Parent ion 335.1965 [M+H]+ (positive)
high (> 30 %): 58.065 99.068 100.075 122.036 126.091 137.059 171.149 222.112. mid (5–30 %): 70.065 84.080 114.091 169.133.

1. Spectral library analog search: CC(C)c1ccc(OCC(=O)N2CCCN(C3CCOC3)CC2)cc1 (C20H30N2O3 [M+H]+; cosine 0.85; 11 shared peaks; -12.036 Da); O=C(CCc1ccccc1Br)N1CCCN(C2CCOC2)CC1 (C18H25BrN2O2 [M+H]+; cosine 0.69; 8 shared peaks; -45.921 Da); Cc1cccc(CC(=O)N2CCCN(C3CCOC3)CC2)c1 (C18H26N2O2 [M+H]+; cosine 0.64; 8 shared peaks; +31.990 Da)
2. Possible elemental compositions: C18H26N2O4 (-0.1 ppm), C13H27ClN6O2 (+2.5 ppm), C21H25F3 (-4.8 ppm); 13 CHNOPSFCl formulas within 5 ppm
3. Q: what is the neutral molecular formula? C18H26N2O4
4. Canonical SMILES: COc1ccccc1OCC(=O)N1CCCN(C2CCOC2)CC1
5. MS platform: Orbitrap ID-X
6. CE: NCE 45
